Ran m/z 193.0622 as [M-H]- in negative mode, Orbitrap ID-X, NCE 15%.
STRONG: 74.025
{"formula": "C9H10N2O3", "diagnostic_ions": "74.025 = glycinate", "groups": "carboxylic acid, urea, benzene ring", "smiles": "O=C(O)CNC(=O)Nc1ccccc1", "name": "[(anilinocarbonyl)amino]acetic acid"}
